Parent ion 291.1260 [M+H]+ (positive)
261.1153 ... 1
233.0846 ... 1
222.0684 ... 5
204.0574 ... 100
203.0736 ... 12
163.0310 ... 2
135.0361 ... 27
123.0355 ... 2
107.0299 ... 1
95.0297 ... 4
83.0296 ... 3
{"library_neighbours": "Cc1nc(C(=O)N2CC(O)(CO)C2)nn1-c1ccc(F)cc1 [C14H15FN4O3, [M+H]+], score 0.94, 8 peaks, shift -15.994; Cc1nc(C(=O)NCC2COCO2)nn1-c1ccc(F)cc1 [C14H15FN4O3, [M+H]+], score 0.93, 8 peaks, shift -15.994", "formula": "C14H15FN4O2", "groups": "amide; benzene ring; aryl fluoride", "smiles": "Cc1nc(C(=O)N2CCCOC2)nn1-c1ccc(F)cc1", "instrument": "Bruker timsTOF Pro 2", "collision_energy": "40 eV", "ccs": "166.6"}
